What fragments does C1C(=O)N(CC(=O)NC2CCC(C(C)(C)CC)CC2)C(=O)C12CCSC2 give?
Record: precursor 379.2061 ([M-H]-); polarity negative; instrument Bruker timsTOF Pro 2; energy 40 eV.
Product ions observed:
m/z | rel. int. | annotation
----- | ----- | -----
84.010 | 9 | C3H2NO2-
138.056 | 26 | C7H8NO2-
170.028 | 9 | C7H8NO2S-
184.043 | 10 | C8H10NO2S-
311.173 | 2 | 
333.220 | 100 | C19H29N2O3-
351.174 | 17 | C18H27N2O3S-
CCS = 194.4
